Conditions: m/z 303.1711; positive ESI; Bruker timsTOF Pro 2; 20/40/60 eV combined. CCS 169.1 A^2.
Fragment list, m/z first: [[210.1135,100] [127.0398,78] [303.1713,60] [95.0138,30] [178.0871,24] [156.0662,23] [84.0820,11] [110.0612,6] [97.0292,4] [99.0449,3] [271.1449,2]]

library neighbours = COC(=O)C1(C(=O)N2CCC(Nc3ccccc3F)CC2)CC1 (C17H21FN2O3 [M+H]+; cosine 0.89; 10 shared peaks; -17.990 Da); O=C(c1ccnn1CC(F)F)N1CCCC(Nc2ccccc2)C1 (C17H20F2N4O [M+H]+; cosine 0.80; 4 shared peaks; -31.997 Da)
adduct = [M+H]+
neutral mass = 302.1630
candidate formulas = C17H22N2O3 (+2.6 ppm), C15H27O4P (-2.9 ppm), C17H25ClF2 (+8.4 ppm); 21 CHNOPSFCl formulas within 10 ppm
formula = C17H22N2O3
precursor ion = C17H23N2O3+
diagnostic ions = 84.0820 = tetrahydropyridinium (piperidine type)
groups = ester; amide; methoxy; aniline nitrogen; benzene ring; piperidine
smiles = COC(=O)C1(C(=O)N2CCCC(Nc3ccccc3)C2)CC1
